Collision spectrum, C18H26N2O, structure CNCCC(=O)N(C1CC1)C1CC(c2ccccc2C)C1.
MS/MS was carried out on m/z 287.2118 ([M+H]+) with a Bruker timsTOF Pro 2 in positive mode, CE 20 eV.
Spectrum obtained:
112.0759 2 C6H10NO+
145.1017 70 C11H13+
202.1599 100 C14H20N+
244.1707 30 C16H22NO+
256.1703 14 C17H22NO+
287.2125 83 C18H27N2O+
Collision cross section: 179.6
